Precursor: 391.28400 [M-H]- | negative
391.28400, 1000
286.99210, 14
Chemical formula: C24H40O4
MS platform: Orbitrap ID-X
CE: 20% (normalized)
